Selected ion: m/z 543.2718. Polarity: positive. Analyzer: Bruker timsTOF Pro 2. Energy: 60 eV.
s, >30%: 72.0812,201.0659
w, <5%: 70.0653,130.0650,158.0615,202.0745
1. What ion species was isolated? [2M+H]+
2. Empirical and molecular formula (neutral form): C15H17N3O2
3. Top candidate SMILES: CN(C(=O)NCc1cc(=O)[nH]c2ccccc12)C1CC1
